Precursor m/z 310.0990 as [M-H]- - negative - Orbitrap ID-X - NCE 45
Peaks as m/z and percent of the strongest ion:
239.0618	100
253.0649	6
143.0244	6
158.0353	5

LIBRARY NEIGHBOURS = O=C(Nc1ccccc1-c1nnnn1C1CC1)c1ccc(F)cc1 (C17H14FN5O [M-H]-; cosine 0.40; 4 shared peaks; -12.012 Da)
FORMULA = C17H14FN3O2
SMILES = CCc1nnc(-c2ccc(NC(=O)c3ccc(F)cc3)cc2)o1
